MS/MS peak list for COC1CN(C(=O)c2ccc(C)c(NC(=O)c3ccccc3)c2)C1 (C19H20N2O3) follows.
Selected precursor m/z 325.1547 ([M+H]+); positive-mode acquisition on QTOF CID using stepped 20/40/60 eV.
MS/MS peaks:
above 30% of base peak: 238.0869 [C15H12NO2+],105.0337 [C7H5O+],325.1551 [C19H21N2O3+]
5-30%: 77.0386 [C6H5+],210.0920 [C14H12NO+]
below 5%: 192.0814 [C14H10N+],165.0706,195.0683 [C13H9NO+],167.0749 [C12H9N+],184.0762 [C12H10NO+],182.0966 [C13H12N+],107.0478 [C7H7O+]
CCS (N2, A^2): 182.5
